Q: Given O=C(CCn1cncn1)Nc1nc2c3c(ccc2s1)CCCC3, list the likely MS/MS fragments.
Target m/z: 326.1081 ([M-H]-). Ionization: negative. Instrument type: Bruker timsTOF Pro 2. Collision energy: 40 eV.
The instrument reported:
68.025 ... 100 C2H2N3-; 202.032 ... 14 C11H8NOS-; 202.058 ... 27 C11H10N2S-; 203.064 ... 32 C11H11N2S-; 230.064 ... 14 C13H12NOS-; 256.092 ... 11; 299.097 ... 11 C15H15N4OS-; 326.107 ... 5 C16H16N5OS-
CCS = 180.6
